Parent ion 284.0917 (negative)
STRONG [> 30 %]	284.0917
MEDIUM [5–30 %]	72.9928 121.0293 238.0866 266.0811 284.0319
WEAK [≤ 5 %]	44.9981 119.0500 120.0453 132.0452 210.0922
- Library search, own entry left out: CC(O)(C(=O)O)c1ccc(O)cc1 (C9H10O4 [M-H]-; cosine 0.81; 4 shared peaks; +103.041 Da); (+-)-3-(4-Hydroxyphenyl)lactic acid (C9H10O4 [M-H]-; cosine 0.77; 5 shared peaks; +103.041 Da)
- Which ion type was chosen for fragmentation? [M-H]-
- Candidate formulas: C10H16N5O3P (-0.3 ppm), C17H16FNS (+0.8 ppm), C9H12FN7O3 (+1.4 ppm), C16H15NO4 (-4.0 ppm), C7H17FN5O4P (-4.4 ppm); 18 CHNOPSFCl formulas within 5 ppm
- What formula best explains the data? C16H15NO4
- Key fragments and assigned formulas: 266.0811 C16H12NO3-, 238.0866 C15H12NO2-, 120.0453 C7H6NO-, 119.0500 C8H7O-, 72.9928 C2HO3-
- Rings/DBs: 10
- Class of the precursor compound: Benzene and substituted derivatives / Benzoic acids and derivatives
- Write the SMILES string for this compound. O=C(NC(c1ccccc1)C(O)C(=O)O)c1ccccc1
- Name: N-Benzoyl-(2R,3S)-3-phenylisoserine
- Instrument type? Orbitrap ID-X
- Energy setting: NCE 20
